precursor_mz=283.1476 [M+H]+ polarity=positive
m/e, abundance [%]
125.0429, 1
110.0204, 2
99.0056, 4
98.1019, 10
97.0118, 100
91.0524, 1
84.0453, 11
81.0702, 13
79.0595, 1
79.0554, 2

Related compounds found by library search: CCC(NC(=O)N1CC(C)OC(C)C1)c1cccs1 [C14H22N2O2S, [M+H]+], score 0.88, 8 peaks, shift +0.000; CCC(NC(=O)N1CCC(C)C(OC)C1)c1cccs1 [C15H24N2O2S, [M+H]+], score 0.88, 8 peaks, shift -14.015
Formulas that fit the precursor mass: C14H22N2O2S (+0.4 ppm), C12H16F2N6 (-0.5 ppm), C22H18 (-1.9 ppm), C9H17F3N6O (-4.5 ppm); 24 CHNOPSFCl formulas within 10 ppm
Formula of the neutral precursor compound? C14H22N2O2S
Assign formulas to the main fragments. 97.0118 C5H5S+; 84.0453 C4H6NO+; 81.0702 C6H9+
Structure, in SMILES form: CC(Cc1ccsc1)NC(=O)N1CC(C)OC(C)C1
Library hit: 2,6-dimethyl-N-[1-(thiophen-3-yl)propan-2-yl]morpholine-4-carboxamide
Which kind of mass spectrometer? Bruker timsTOF Pro 2
Which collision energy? 60 eV
Collision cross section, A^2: 165.4
